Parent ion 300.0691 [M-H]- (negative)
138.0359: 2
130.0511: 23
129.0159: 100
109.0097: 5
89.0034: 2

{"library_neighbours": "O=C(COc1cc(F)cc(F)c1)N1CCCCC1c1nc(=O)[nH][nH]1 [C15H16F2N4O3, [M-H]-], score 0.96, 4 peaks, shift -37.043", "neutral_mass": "301.0762", "formula": "C13H13F2NO5", "precursor_ion": "C13H12F2NO5-", "fragments": "130.0511 C5H8NO3-, 129.0159 C6H3F2O-, 109.0097 C6H2FO-", "groups": "carboxylic acid; amide; benzene ring; morpholine; aryl fluoride", "smiles": "O=C(O)C1CN(C(=O)COc2ccc(F)cc2F)CCO1", "instrument": "Bruker timsTOF Pro 2", "collision_energy": "40 eV", "ccs": "161.6"}
